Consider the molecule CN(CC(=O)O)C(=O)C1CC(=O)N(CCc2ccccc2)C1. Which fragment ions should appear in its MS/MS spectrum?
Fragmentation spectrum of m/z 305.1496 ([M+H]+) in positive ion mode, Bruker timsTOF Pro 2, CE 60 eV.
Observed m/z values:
strong (>30%): 105.070 [C8H9+]
medium (5-30%): 103.055 [C8H7+] 79.055 [C6H7+] 77.039 [C6H5+]
weak (<5%): 91.055 [C7H7+]
